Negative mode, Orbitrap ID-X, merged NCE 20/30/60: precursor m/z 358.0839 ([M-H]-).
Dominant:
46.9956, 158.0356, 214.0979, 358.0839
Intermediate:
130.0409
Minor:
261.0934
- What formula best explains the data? C15H16F3N3O2S
- Assigned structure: CSCC(C)(C)C(=O)Nc1ccc(-c2noc(C(F)(F)F)n2)cc1
